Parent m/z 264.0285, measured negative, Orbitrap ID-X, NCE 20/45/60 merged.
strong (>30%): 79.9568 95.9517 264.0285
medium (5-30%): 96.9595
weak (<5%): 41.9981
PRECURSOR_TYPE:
[M-H]-
What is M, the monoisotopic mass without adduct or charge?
265.0369
Candidate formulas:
C9H16NO2PS2 (-0.9 ppm), C8H12FN3O2S2 (+1.1 ppm), C9H12ClNO6 (+1.7 ppm), C7H11N3O6S (-4.1 ppm); 19 CHNOPSFCl formulas within 5 ppm
Formula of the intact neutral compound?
C7H11N3O6S
Anyone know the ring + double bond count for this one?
4
Best-matching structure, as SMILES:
O=C(N)C1CCC2CN1C(=O)N2OS(=O)(=O)O
Compound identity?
Avibactam
